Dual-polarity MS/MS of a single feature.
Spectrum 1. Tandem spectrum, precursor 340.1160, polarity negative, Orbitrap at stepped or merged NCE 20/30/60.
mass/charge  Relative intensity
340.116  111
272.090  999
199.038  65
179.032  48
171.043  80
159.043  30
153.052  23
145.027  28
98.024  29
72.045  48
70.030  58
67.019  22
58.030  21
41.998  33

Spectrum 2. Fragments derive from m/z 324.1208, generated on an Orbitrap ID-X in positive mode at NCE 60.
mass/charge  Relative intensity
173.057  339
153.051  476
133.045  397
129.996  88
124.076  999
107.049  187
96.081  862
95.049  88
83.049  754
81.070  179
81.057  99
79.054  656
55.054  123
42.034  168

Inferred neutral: 341.1233 from 340.1160 as [M-H]-; 341.1241 from 324.1208 as [M+H-H2O]+
{"formula": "C17H18F3NO3", "fragments": "from the [M+H-H2O]+ precursor, 153.051 C9H7F2+, 124.076 C7H10NO+, 96.081 C6H10N+, 83.049 C5H7O+, 79.054 C6H7+", "smiles": "o1cccc1C(C)(O)CNC(=O)CCc1ccc(C(F)(F)F)cc1"}
